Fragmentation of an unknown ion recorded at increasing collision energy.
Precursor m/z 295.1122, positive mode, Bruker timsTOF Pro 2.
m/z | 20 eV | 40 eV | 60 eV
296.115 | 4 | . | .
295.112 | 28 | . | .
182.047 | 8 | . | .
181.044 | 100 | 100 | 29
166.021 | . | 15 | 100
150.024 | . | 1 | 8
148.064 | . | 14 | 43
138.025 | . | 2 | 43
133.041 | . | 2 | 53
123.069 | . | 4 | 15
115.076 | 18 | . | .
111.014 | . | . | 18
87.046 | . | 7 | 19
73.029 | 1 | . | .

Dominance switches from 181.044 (C8H9N2OS+) to 166.021 (C7H6N2OS+) across the collision energy range.
Anyone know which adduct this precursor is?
[M+H]+
Main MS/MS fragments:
181.044 C8H9N2OS+, 166.021 C7H6N2OS+, 148.064 C8H8N2O+, 138.025 C6H6N2S+, 133.041 C7H5N2O+, 115.076 C6H11O2+, 87.046 C4H7O2+
Neutral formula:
C14H18N2O3S
In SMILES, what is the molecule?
COc1ccc2nc(SCCC3OCCCO3)[nH]c2c1
Proper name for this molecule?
2-{[2-(1,3-dioxan-2-yl)ethyl]sulfanyl}-6-methoxy-1H-1,3-benzodiazole
